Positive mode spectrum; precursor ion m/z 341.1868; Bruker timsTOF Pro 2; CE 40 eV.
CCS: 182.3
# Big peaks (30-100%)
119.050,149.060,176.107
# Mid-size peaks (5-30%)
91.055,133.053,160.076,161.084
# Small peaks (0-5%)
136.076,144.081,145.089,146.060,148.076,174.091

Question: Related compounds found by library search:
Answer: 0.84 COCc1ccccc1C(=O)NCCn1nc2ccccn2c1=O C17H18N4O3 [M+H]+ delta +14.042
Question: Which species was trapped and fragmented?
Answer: [M+H]+
Question: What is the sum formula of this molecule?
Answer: C20H24N2O3
Question: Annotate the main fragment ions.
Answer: 176.107 C11H14NO+; 174.091 C11H12NO+; 161.084 C10H11NO+; 160.076 C10H10NO+; 149.060 C9H9O2+; 133.053 C8H7NO+; 119.050 C8H7O+; 91.055 C7H7+
Question: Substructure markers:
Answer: 91.055 = benzyl/tropylium
Question: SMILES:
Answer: COCc1ccccc1C(=O)NC1CCN(c2ccccc2OC)C1
Question: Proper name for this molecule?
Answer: 2-(methoxymethyl)-N-[1-(2-methoxyphenyl)pyrrolidin-3-yl]benzamide
